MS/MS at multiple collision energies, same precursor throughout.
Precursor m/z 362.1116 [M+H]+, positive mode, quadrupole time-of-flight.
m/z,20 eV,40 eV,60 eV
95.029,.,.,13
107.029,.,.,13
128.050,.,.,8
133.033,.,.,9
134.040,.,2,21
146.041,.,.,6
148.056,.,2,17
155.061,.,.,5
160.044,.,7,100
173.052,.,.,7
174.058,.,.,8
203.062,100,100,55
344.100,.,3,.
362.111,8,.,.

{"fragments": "134.040 C8H5FN+; 107.029 C7H4F+; 95.029 C6H4F+", "formula": "C18H14F3N3O2", "smiles": "Cc1cc(C(=O)Nc2ccc(OC(F)F)cc2)nn1-c1cccc(F)c1", "name": "N-[4-(difluoromethoxy)phenyl]-1-(3-fluorophenyl)-5-methyl-1H-pyrazole-3-carboxamide"}
